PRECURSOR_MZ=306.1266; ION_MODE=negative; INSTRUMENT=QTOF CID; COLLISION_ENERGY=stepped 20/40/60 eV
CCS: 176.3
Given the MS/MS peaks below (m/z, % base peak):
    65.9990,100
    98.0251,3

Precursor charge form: [M-H]-. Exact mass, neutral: 307.1332. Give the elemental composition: C15H18FN3O3. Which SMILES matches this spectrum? COc1cc(C(=O)NCC(c2cccc(F)c2)N(C)C)on1.
